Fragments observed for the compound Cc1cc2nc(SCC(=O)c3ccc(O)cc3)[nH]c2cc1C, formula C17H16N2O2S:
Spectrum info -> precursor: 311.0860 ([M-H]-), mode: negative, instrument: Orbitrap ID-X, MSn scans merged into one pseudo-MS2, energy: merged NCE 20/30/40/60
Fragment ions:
# > 30 %
93.034 [C6H5O-] 189.049 [C10H9N2S-] 217.044 [C11H9N2OS-]
# 5–30 %
57.976 65.040 [C5H5-] 145.077 [C9H9N2-] 162.038 [C9H8NS-] 177.049 [C9H9N2S-] 188.041 [C10H8N2S-] 311.086 [C17H15N2O2S-]
# ≤ 5 %
144.069 [C9H8N2-] 176.041 [C9H8N2S-]
